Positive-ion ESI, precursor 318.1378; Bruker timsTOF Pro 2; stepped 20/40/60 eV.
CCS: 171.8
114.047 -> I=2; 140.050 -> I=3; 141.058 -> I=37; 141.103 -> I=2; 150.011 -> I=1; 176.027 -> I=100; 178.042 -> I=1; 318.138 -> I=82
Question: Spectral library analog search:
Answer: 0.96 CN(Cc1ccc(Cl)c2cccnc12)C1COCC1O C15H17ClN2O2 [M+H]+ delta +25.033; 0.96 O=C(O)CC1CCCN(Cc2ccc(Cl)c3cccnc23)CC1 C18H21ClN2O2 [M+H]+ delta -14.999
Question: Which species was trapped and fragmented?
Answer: [M+H]+
Question: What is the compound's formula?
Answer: C17H20ClN3O
Question: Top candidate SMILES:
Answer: n1cccc2c(Cl)ccc(CN3CCC(C(=O)N(C)C)C3)c12
